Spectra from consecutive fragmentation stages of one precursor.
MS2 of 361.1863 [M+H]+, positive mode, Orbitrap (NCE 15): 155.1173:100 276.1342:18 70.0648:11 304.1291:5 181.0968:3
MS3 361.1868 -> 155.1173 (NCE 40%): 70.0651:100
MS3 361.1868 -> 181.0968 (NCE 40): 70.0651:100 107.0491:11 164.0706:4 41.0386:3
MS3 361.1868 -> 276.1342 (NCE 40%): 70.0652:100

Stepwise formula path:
C18H25N4O4+ -(C10H10N2O3)-> C8H15N2O+
C18H25N4O4+ -(C9H12N2O2)-> C9H13N2O2+
C18H25N4O4+ -(C4H7NO)-> C14H18N3O3+
Assigned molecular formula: C18H24N4O4
Propose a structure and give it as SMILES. c1c(CNC(=O)N2CCCC2C(=O)NC2CC2)cccc1OCC(N)=O
